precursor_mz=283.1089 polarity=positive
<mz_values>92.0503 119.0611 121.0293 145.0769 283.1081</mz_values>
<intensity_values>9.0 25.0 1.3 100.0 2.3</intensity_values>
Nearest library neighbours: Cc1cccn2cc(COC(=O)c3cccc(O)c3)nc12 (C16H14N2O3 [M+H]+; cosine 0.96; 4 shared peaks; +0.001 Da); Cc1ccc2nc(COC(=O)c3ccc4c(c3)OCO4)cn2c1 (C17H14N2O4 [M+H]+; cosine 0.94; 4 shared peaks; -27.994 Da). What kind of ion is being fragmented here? [M+H]+. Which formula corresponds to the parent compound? C16H14N2O3. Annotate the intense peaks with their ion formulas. 145.0769 C9H9N2+; 119.0611 C7H7N2+. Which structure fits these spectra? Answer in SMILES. Cc1cccn2cc(COC(=O)c3ccc(O)cc3)nc12. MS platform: Bruker timsTOF Pro 2. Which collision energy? 20/40/60 eV combined.
